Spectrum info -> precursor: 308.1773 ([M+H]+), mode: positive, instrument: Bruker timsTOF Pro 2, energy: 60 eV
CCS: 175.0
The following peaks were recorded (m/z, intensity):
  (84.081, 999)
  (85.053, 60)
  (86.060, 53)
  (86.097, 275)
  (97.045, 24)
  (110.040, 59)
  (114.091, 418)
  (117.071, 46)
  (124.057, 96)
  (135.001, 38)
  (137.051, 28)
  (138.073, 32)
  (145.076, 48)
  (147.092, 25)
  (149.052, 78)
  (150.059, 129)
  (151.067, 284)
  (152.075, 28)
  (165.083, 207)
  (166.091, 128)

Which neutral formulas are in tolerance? C16H22FN3O2 (+1.4 ppm), C15H27ClFNO2 (-4.6 ppm), C19H21N3O (+5.1 ppm), C9H19F2N9O (+6.4 ppm); 15 CHNOPSFCl formulas within 10 ppm. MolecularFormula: C16H22FN3O2. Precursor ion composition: C16H23FN3O2+. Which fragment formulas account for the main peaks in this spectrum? 151.067 C8H8FN2+, 114.091 C6H12NO+, 84.081 C5H10N+. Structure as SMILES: CCN1CCOC(C(=O)N2CCN(C)c3cc(F)ccc32)C1.
